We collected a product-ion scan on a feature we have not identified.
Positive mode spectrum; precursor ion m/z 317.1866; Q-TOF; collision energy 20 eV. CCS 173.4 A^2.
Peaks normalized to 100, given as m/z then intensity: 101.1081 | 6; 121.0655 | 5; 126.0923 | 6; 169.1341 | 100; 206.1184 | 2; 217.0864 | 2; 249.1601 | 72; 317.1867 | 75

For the [M+H]+ case the neutral comes to 317.1866 - 1.0073 = 316.1793 Da.
Got 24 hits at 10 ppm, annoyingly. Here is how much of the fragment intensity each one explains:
C18H24N2O3 +2.0 ppm, 100%
C13H25ClN6O +4.7 ppm, 100%
C12H25N6O2P +5.3 ppm, 100%
Fragment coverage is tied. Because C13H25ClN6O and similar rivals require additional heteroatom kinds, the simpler C18H24N2O3 is chosen (+2.0 ppm; RDBE 8).
Observed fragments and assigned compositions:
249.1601 C14H21N2O2+, loss of C4H4O
169.1341 C9H17N2O+, loss of C9H8O2
126.0923 C7H12NO+, loss of C11H13NO2
121.0655 C8H9O+, loss of C10H16N2O2
101.1081 C5H13N2+, loss of C13H12O3
Fragmentation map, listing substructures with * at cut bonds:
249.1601 *N1CCCN(C(=O)Cc2ccc(C)c(O)c2)CC1
169.1341 *N1CCCN(C(=O)C2CC2)CC1
121.0655 *Cc1ccc(C)c(O)c1
101.1081 *N1CCCN(*)CC1
Matched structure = 1-(4-cyclopropanecarbonyl-1,4-diazepan-1-yl)-2-(3-hydroxy-4-methylphenyl)ethan-1-one, C18H24N2O3, Cc1ccc(CC(=O)N2CCCN(C(=O)C3CC3)CC2)cc1O
